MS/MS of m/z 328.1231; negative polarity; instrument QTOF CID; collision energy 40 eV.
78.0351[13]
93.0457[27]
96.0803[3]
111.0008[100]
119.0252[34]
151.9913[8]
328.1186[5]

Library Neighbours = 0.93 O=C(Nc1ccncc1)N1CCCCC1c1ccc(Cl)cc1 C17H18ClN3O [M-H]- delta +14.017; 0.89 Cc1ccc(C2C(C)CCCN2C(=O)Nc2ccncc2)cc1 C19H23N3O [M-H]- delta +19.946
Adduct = [M-H]-
Formula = C18H20ClN3O
Smiles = N(C(=O)N1CCCCCC1c1ccc(Cl)cc1)c1ccncc1
